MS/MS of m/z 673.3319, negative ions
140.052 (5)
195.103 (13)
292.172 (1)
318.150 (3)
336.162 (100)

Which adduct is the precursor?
[2M-H]-
Anyone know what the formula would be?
C18H24FNO4
Assigned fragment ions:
336.162 C18H23FNO4-; 195.103 C11H15O3-; 140.052 C7H7FNO-
Identify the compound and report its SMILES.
COc1cc(F)cc(NC(=O)C(C)(CC(=O)O)C2CCCCC2)c1
Which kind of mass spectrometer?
Bruker timsTOF Pro 2
CE:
40 eV
Collision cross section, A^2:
251.9
